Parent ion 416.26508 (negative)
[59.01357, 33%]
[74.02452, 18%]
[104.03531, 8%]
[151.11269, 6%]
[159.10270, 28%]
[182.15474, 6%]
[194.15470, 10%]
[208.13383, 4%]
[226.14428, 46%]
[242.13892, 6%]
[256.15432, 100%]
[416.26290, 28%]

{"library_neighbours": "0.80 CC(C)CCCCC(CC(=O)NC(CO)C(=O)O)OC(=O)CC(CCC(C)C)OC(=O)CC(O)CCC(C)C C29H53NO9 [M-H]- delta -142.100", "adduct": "[M-H]-", "candidate_formulas": "C21H39NO7 (-0.7 ppm), C17H35F4N5O2 (-0.8 ppm), C22H43NO2S2 (-2.8 ppm); 17 CHNOPSFCl formulas within 5 ppm", "formula": "C21H39NO7", "diagnostic_ions": "74.02452 = glycinate, 59.01357 = acetate or sugar cross-ring ion", "class": "Amino acids, peptides, and analogues", "smiles": "CC(C)CCCCC(CC(=O)NC(CO)C(=O)O)OC(=O)CC(O)CCC(C)C", "instrument": "Orbitrap ID-X", "collision_energy": "NCE 20/30/60 merged"}
